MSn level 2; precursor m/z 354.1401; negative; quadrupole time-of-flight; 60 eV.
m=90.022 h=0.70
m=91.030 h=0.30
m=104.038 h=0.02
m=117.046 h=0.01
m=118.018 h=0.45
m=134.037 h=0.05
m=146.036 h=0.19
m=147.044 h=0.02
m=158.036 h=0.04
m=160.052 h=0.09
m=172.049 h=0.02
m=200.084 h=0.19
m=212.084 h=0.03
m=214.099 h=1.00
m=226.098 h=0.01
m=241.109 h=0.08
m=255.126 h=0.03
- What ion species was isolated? [M-H]-
- Which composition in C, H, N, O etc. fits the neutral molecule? C18H21N5OS
- Give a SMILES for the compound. CN(Cc1nccs1)C1CC12CCN(C(=O)c1c[nH]c(C#N)c1)CC2
- Which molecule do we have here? 4-(1-{methyl[(1,3-thiazol-2-yl)methyl]amino}-6-azaspiro[2.5]octane-6-carbonyl)-1H-pyrrole-2-carbonitrile
